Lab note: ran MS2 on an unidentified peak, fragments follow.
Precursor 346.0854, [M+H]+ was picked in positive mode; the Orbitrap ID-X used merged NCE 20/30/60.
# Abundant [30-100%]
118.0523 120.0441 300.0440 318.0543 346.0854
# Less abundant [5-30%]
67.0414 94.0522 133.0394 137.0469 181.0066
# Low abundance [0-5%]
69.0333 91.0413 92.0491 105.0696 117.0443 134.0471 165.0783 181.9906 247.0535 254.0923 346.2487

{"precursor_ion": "C16H16N3O4S+", "formula": "C16H15N3O4S", "rdbe": "11", "smiles": "CCOC(=O)c1ccc(NS(=O)(=O)c2c[nH]c3ncccc23)cc1"}
